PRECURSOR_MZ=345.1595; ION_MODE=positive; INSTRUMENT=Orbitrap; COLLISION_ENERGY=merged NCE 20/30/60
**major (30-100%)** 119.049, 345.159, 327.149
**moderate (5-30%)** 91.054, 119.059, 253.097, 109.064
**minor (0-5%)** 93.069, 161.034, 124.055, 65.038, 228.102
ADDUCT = [M+H]+
FORMULA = C22H20N2O2
SMILES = Cc1ccc(C(=O)Nc2cccc(NC(=O)c3ccc(C)cc3)c2)cc1
